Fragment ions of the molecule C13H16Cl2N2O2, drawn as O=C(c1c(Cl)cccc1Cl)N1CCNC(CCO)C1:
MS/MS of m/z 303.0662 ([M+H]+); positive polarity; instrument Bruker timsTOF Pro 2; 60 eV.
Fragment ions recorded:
intense, > 30 %: 108.984 / 144.961 / 172.958
moderate, 5–30 %: 74.015
